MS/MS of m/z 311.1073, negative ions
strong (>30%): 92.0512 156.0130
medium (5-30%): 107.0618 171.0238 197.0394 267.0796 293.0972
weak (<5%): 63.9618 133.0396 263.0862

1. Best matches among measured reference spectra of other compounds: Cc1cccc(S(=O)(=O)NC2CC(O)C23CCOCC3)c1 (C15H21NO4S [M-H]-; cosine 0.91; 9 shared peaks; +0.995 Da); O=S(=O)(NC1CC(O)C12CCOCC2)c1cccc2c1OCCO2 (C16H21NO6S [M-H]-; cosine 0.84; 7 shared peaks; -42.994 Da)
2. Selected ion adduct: [M-H]-
3. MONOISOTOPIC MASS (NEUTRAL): 312.1144
4. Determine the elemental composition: C14H20N2O4S
5. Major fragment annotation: 293.0972 C14H17N2O3S-, 267.0796 C12H15N2O3S-, 263.0862 C13H15N2O2S-, 197.0394 C8H9N2O2S-, 156.0130 C6H6NO2S-, 92.0512 C6H6N-
6. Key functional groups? alcohol; sulfonamide; pyridine
7. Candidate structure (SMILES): Cc1ccc(S(=O)(=O)NC2CC(O)C23CCOCC3)cn1
8. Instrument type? Bruker timsTOF Pro 2
9. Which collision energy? 40 eV
10. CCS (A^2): 171.7
